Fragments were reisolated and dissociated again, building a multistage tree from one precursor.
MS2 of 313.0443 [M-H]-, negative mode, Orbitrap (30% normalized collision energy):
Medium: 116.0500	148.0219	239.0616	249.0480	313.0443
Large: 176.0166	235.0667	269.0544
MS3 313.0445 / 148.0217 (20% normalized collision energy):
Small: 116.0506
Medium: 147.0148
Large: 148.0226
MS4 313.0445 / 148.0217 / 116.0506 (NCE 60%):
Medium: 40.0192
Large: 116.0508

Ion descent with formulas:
C16H10FN2O2S-, minus C8H4FNO2 gives C8H6NS-, minus S gives C8H6N-
Identify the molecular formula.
C16H11FN2O2S
Report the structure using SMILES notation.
O=C1CSC2(C(=O)Nc3ccccc32)N1c1cccc(F)c1
